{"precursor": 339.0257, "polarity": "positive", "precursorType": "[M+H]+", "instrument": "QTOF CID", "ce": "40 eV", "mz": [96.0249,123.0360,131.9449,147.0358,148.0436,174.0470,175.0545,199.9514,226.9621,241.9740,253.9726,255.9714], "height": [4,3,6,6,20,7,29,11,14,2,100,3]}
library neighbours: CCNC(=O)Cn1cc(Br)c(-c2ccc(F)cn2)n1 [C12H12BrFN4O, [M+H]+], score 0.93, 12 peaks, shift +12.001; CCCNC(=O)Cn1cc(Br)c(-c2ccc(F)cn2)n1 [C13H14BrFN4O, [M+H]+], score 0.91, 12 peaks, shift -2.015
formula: C13H12BrFN4O
fragments: 253.9726 C9H6BrFN3+, 174.0470 C9H5FN3+, 147.0358 C8H4FN2+, 96.0249 C5H3FN+
smiles: O=C(Cn1cc(Br)c(-c2ccc(F)cn2)n1)NC1CC1
name: 2-[4-bromo-3-(5-fluoropyridin-2-yl)-1H-pyrazol-1-yl]-N-cyclopropylacetamide
